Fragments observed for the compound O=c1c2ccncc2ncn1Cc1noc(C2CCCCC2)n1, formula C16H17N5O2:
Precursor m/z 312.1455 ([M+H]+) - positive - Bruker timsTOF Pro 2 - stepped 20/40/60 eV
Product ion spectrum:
78.034	2
83.086	2 [C6H11+]
105.046	3 [C6H5N2+]
119.049	9
132.056	6 [C7H6N3+]
133.040	3
146.048	3
148.051	49 [C7H6N3O+]
161.059	4
173.059	4
187.062	25
203.057	9
312.146	100 [C16H18N5O2+]
